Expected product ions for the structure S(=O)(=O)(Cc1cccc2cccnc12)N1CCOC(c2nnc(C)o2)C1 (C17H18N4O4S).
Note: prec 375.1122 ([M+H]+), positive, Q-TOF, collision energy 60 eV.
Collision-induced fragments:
| m/z | rel. int. | ion |
|---|---|---|
| 142.0660 | 100 | C10H8N+ |
| 141.0579 | 7 |  |
| 115.0549 | 6 |  |
| 116.0502 | 3 |  |
CCS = 178.8
